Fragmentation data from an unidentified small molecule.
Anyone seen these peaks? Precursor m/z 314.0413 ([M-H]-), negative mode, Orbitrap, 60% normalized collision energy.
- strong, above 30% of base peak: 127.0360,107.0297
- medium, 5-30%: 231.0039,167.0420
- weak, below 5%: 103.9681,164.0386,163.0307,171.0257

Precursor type [M-H]-; M(neutral) = 314.0413 + 1.0073 = 315.0486 Da.
Elemental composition C12H11F2N3O3S (-1.1 ppm, RDBE 8), picked from 34 formulas within 5 ppm.
Assign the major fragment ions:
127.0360 C7H5F2-, loss of C5H5N3O3S
107.0297 C7H4F-, loss of C5H6FN3O3S
Match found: C12H11F2N3O3S / n1nc(C2CC2)oc1NS(=O)(=O)c1cc(F)c(C)cc1F
